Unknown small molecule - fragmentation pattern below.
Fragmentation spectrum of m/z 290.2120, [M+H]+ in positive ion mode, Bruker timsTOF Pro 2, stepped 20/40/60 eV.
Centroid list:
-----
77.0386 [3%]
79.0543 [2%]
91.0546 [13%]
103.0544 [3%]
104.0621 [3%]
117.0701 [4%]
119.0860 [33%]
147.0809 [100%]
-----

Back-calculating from [M+H]+, 290.2120 - 1.0073 yields a neutral mass of 289.2047 Da.
Searched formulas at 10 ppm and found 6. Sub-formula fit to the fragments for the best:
C18H27NO2 +1.9 ppm, 100%
C13H28ClN5 +4.8 ppm, 62%
C11H24FN7O +7.2 ppm, 3%
Fragment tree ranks C18H27NO2 first (+1.9 ppm, RDBE 6).
Main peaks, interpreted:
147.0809 C10H11O+, loss of C8H17NO
119.0860 C9H11+, loss of C9H17NO2
117.0701 C9H9+, loss of C9H19NO2
104.0621 C8H8+, loss of C10H20NO2
91.0546 C7H7+, loss of C11H21NO2
Assigned: 2,4,6-trimethyl-N-[2-(2-methyloxan-4-yl)ethyl]benzamide / C18H27NO2 / Cc1cc(C)c(C(=O)NCCC2CCOC(C)C2)c(C)c1
